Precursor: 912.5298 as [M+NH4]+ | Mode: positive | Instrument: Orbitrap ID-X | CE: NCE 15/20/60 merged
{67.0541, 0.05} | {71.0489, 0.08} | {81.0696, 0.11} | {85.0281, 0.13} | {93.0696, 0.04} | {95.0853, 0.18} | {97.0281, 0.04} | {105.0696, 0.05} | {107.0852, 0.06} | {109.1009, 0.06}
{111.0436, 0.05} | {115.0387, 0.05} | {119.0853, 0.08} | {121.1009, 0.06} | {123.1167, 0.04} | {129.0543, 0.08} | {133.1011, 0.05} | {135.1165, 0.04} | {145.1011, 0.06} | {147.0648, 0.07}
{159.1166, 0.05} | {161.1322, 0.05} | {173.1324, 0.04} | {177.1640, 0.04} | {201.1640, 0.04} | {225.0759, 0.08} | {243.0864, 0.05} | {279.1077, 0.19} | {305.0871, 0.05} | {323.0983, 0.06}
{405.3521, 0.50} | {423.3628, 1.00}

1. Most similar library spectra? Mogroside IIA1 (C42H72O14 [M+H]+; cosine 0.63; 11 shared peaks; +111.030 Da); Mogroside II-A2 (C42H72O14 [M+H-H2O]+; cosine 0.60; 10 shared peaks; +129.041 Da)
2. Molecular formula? C47H74O16
3. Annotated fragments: 423.3628 C30H47O+, 405.3521 C30H45+, 85.0281 C4H5O2+
4. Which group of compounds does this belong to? Lipids and lipid-like molecules > Prenol lipids > Terpene glycosides
5. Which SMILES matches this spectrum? CC1OC(OC2C(O)C(C(=O)O)OC(OC3CCC4(C)C(CCC5(C)C4C=CC4=C6CC(C)(C)CC(O)C6(C)CCC45C)C3(C)C)C2OC2OCC(O)C(O)C2O)C(O)C(O)C1O
6. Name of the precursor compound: challenge-149
